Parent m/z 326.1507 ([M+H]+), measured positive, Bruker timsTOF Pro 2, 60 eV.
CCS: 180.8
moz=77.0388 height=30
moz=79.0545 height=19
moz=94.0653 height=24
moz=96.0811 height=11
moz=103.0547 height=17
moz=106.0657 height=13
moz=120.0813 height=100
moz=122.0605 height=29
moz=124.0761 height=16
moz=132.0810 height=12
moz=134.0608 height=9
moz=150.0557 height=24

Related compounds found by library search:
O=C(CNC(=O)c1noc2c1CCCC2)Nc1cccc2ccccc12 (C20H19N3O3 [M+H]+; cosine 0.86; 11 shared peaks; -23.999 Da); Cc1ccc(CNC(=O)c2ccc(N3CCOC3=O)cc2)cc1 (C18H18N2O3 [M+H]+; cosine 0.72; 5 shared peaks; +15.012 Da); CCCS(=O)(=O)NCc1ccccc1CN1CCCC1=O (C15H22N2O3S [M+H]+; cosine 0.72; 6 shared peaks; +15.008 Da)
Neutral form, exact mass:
325.1426
Neutral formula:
C18H19N3O3
Determine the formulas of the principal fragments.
150.0557 C8H8NO2+, 122.0605 C7H8NO+, 120.0813 C8H10N+, 94.0653 C6H8N+, 77.0388 C6H5+
Diagnostic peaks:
77.0388 = phenyl
Please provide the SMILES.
O=C(NCC(=O)N1CCc2ccccc21)c1noc2c1CCCC2
